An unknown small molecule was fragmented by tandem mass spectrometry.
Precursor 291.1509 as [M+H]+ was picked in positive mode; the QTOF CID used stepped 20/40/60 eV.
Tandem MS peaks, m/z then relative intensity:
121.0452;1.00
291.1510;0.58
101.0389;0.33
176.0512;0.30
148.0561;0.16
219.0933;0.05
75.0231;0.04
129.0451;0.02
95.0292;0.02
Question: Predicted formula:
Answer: C16H19FN2O2
Question: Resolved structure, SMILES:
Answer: CC1(C)COCCN1Cc1coc(-c2ccc(F)cc2)n1
